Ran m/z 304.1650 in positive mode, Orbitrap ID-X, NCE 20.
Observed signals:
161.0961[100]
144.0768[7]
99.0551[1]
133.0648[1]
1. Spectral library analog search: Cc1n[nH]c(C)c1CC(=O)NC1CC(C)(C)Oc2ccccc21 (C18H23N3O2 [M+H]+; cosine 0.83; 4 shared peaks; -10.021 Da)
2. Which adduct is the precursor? [M+H]+
3. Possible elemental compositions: C11H22ClN7O (+0.9 ppm), C16H21N3O3 (-1.9 ppm), C8H23ClFN7O2 (-2.8 ppm), C9H21N9OS (-4.1 ppm); 12 CHNOPSFCl formulas within 5 ppm
4. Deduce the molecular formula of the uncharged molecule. C16H21N3O3
5. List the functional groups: lactam, urea, benzene ring, piperazine
6. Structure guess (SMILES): CCc1cccc2c1OCCC2NC(=O)N1CCNC(=O)C1
